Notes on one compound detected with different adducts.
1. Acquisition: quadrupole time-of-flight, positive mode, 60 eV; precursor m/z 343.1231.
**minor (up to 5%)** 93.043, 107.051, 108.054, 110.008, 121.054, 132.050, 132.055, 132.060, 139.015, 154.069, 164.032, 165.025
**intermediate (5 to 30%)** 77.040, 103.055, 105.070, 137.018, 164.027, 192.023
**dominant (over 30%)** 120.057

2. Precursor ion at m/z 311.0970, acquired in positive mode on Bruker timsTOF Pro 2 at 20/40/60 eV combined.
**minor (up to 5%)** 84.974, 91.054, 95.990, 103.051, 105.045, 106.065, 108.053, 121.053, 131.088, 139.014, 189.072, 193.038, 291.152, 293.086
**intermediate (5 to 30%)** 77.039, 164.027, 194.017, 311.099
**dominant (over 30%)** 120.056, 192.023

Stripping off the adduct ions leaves 342.1158 from 343.1231 as [M+H]+, 342.1159 from 311.0970 as [M+H-CH3OH]+.
Which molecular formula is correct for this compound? C17H18N4O2S. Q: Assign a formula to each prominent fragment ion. from the [M+H-CH3OH]+ precursor, 293.086 C16H13N4S+, 192.023 C8H6N3OS+, 164.027 C7H6N3S+, 91.054 C7H7+, 77.039 C6H5+. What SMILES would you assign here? c1(C(CNC(=O)c2csc(-c3cnn(C)c3)n2)OC)ccccc1. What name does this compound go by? N-(2-methoxy-2-phenylethyl)-2-(1-methyl-1H-pyrazol-4-yl)-1,3-thiazole-4-carboxamide.
